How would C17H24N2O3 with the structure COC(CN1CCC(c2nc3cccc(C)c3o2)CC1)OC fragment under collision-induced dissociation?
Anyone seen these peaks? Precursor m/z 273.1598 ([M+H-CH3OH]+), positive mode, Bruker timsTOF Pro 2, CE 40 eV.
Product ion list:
Major: m/z 199.098 [C13H13NO+]; 140.106 [C8H14NO+]; 138.093
CCS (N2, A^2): 163.0
